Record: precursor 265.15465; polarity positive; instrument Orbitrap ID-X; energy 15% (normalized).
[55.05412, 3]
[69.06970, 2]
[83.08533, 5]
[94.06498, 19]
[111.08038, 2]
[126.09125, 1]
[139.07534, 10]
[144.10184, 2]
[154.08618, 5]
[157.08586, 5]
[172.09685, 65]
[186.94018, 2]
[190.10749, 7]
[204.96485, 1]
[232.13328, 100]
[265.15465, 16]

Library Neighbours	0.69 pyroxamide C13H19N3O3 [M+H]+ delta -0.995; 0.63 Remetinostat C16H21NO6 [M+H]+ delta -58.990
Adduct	[M+H]+
Candidate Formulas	C14H20N2O3 (-0.1 ppm), C7H20N8OS (-2.7 ppm), C9H21ClN6O (+3.2 ppm), C8H21N6O2P (+3.8 ppm), C11H21FN2O4 (-4.4 ppm); 6 CHNOPSFCl formulas within 5 ppm
Formula	C14H20N2O3
Precursor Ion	C14H21N2O3+
Fragments	232.13328 C14H18NO2+, 172.09685 C8H14NO3+, 157.08586 C8H13O3+, 154.08618 C8H12NO2+, 139.07534 C8H11O2+, 94.06498 C6H8N+, 83.08533 C6H11+, 55.05412 C4H7+
Rdbe	6
Smiles	O=C(CCCCCCC(=O)Nc1ccccc1)NO
Name	Vorinostat
Reported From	Humicola fuscoatra
